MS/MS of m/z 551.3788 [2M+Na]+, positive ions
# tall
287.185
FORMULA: C14H24N4O
FRAGMENTS: 287.185 C14H24N4NaO+
RDBE: 5
INSTRUMENT: Bruker timsTOF Pro 2
COLLISION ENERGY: stepped 20/40/60 eV
CCS: 248.9
